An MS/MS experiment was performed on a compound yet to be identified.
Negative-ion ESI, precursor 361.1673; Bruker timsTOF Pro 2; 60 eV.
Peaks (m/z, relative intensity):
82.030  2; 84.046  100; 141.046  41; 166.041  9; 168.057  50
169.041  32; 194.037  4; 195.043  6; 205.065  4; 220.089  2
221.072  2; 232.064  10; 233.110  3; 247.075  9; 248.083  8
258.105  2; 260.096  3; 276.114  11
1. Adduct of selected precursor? [M-H]-
2. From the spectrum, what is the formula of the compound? C21H22N4O2
3. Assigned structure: N#Cc1cc(NC(=O)C2CCCCC2N2CCCC2=O)nc2ccccc12
